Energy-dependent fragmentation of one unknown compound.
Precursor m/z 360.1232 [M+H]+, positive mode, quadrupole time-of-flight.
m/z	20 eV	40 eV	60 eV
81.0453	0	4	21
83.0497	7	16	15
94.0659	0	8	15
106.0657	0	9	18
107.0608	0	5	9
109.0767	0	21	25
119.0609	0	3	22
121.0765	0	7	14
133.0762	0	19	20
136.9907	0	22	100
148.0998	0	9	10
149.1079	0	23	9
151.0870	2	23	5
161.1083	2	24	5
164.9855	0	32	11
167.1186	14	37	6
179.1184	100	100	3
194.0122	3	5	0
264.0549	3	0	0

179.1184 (C10H15N2O+) rules the low-energy spectrum, and 136.9907 (C6H2ClN2+) rules the high-energy one.
Which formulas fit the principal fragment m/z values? 179.1184 C10H15N2O+; 167.1186 C9H15N2O+; 164.9855 C7H2ClN2O+; 151.0870 C8H11N2O+; 149.1079 C9H13N2+; 148.0998 C9H12N2+; 136.9907 C6H2ClN2+; 133.0762 C8H9N2+
Based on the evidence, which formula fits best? C17H18ClN5O2
Identify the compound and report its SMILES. CCn1cc(C2OCCC2CNC(=O)c2ncc(C#N)cc2Cl)cn1
